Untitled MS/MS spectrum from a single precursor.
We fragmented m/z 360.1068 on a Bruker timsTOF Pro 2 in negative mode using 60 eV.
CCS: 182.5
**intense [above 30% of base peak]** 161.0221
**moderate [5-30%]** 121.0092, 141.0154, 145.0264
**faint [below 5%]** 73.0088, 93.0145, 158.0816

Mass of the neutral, [M-H]- basis: 360.1068 + 1.0073 = 361.1141 Da
formula_candidates=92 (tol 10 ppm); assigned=C16H18F3NO5; error=+1.0 ppm; rdbe=7
Formulas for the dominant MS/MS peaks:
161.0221 C7H4F3O-, loss of C9H13NO4
145.0264 C7H4F3-, loss of C9H13NO5
141.0154 C7H3F2O-, loss of C9H14FNO4
121.0092 C7H2FO-, loss of C9H15F2NO4
Each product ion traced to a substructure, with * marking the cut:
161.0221 *Oc1ccc(C(F)(F)F)cc1
145.0264 *c1ccc(C(F)(F)F)cc1
Annotation: O=C(O)CN(C(=O)COc1ccc(C(F)(F)F)cc1)C1CCOCC1, C16H18F3NO5
